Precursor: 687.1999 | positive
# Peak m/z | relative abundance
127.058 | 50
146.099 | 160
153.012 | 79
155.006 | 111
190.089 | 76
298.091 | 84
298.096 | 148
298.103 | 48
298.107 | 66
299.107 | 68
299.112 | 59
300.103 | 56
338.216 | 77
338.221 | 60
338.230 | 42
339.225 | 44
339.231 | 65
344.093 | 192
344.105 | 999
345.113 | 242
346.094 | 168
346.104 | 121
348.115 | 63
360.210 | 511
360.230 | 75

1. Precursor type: [2M+H]+
2. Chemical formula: C19H18ClNO3
3. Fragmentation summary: 344.105 C19H19ClNO3+, 153.012 C8H6ClO+
4. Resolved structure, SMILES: Cc1ccc(C(=O)N2CCC(C(=O)O)(c3ccccc3)C2)cc1Cl
5. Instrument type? Bruker timsTOF Pro 2
6. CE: 40 eV
7. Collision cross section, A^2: 263.9
